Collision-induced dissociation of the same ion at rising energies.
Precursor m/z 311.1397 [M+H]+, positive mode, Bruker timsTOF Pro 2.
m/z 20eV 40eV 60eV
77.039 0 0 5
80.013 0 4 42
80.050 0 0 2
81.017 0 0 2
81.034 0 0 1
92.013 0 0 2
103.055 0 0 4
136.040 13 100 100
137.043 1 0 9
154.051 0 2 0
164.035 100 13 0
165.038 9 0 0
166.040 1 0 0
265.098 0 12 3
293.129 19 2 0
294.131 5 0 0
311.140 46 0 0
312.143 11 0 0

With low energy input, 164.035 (C8H6NO3+) is the prominent product ion; with high energy input, 136.040 (C7H6NO2+) is.
Formula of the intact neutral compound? C18H18N2O3
Molecular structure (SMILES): c1cc(C2CCC2)ccc1NC(=O)c1ccc2c(n1)OCCO2
